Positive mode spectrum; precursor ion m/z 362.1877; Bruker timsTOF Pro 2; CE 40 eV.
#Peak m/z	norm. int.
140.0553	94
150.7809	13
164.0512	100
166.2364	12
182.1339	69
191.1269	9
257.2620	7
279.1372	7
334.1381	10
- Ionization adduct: [M+H]+
- Neutral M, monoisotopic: 361.1802
- What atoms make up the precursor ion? C19H25FN3O3+
- Which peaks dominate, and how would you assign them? 164.0512 C9H7FNO+
- What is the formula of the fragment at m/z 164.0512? C9H7FNO+
- m/z 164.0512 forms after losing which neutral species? C10H18N2O2
- what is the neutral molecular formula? C19H24FN3O3
- Ring/double-bond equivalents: 9
- Groups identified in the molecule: amide, lactam, benzene ring, piperidine, aryl fluoride
- Please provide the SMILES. c1cccc(N2CCCC(NC(=O)C3CCCCN3C(C)=O)C2=O)c1F
